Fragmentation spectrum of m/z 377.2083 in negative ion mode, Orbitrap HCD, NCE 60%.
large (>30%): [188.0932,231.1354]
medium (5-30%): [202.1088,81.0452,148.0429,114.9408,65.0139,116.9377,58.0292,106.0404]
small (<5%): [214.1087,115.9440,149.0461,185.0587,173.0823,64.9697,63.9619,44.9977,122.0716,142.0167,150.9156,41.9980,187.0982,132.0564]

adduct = [M-H]-
formula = C21H26N6O
smiles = Cc1nc(NCCNC(=O)CCCc2ccccc2)cc(-n2ccnc2C)n1
